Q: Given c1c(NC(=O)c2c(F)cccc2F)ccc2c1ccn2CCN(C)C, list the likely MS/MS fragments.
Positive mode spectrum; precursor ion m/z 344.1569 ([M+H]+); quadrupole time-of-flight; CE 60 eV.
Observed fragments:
m/z = 70.066, I = 2.7 / m/z = 72.082, I = 26.2 / m/z = 113.021, I = 24.2 / m/z = 115.054, I = 3.5 / m/z = 116.050, I = 2.1 / m/z = 117.058, I = 2.3 / m/z = 130.066, I = 6.9 / m/z = 131.074, I = 5.4 / m/z = 141.015, I = 100.0 / m/z = 145.077, I = 2.1 / m/z = 148.077, I = 2.2 / m/z = 157.077, I = 2.2
CCS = 180.7
